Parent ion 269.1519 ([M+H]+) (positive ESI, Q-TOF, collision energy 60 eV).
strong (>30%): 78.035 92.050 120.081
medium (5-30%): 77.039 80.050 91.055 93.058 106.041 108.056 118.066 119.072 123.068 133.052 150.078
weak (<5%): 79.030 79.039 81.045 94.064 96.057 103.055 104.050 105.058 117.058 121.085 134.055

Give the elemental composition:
C14H16N6
Putative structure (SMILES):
CCC(Nc1ncnc2c1ncn2C)c1ccccn1
Which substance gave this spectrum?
9-methyl-N-[(1S)-1-(pyridin-2-yl)propyl]-9H-purin-6-amine
